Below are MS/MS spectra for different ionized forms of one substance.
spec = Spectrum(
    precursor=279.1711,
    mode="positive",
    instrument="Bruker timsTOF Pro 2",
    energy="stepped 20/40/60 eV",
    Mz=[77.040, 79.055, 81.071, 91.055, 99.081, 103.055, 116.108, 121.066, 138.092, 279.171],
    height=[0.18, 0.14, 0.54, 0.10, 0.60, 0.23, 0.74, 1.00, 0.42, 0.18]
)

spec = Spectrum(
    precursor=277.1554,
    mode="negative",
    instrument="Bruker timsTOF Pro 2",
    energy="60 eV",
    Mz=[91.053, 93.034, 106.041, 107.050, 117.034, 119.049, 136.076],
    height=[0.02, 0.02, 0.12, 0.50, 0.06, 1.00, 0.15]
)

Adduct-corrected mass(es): 278.1638 from 279.1711 as [M+H]+, 278.1627 from 277.1554 as [M-H]-.
{"formula": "C15H22N2O3", "fragments": "from the [M-H]- precursor, 136.076 C8H10NO-; 119.049 C8H7O-; 117.034 C8H5O-; 107.050 C7H7O-; 106.041 C7H6O-", "smiles": "O=C(NCCc1ccccc1O)NC1CCCOCC1"}
